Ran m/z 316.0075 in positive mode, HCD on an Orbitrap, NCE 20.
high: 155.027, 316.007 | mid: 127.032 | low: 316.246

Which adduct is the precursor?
[M+H]+
Formula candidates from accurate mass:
C9H14ClNO5S2 (+0.1 ppm), C12H11Cl2N3OS (+0.7 ppm), C9H6ClN5O6 (-1.4 ppm), C14H5NO8 (-4.1 ppm), C17H8Cl2FN (-5.0 ppm); 37 CHNOPSFCl formulas within 5 ppm
MolecularFormula:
C12H11Cl2N3OS
What's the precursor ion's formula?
C12H12Cl2N3OS+
Which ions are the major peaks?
155.027 C6H7N2OS+; 127.032 C5H7N2S+
Which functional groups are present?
amide, thioether, benzene ring, imidazole, aryl chloride
Q: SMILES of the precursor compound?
Cn1ccnc1SCC(=O)Nc1cc(Cl)cc(Cl)c1
